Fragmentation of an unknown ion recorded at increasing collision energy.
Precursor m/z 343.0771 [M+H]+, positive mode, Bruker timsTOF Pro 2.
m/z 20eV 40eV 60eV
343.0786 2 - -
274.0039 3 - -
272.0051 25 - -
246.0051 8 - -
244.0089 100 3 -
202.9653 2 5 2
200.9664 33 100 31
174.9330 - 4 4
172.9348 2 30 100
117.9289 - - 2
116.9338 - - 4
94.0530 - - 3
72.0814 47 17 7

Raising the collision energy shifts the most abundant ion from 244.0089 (C8H11BrN3O+) to 172.9348 (C4H2BrN2O+).
Suggest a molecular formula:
C13H19BrN4O2
Canonical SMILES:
CCn1ncc(Br)c1C(=O)NC(C)C(=O)N1CCCC1
